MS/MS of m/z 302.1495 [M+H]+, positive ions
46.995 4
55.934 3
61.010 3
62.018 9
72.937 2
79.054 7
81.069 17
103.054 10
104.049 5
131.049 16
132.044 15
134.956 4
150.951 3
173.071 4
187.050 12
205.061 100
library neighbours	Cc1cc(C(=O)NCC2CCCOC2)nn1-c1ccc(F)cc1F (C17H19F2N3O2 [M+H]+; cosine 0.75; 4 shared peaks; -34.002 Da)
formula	C16H19N3O3
precursor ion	C16H20N3O3+
fragments	187.050 C10H7N2O2+, 173.071 C10H9N2O+, 104.049 C7H6N+, 81.069 C6H9+, 79.054 C6H7+
groups	amide, phenol, benzene ring, pyrazole
smiles	CC1(C)CC(NC(=O)c2cc(-c3ccccc3O)n[nH]2)CO1
instrument	Orbitrap ID-X
collision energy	NCE 60%
